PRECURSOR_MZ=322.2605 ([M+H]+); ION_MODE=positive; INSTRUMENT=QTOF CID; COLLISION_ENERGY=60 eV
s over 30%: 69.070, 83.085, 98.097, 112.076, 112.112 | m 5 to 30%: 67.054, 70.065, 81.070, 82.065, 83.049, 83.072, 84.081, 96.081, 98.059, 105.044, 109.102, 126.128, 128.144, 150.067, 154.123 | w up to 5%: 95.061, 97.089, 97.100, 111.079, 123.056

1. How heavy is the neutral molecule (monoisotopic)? 321.2529
2. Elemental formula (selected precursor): C17H32N5O+
3. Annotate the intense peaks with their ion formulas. 112.112 C7H14N+; 112.076 C6H10NO+; 98.097 C6H12N+; 83.085 C6H11+; 69.070 C5H9+
4. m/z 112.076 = C6H10NO+
5. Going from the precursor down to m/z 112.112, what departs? C10H18N4O
6. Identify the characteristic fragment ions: 84.081 = tetrahydropyridinium (piperidine type)
7. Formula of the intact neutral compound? C17H31N5O
8. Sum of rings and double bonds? 5
9. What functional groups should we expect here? tertiary amine; urea; piperidine; pyrazole
10. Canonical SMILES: CC(C)C1CCN(C(=O)NCC(c2cnn(C)c2)N(C)C)CC1
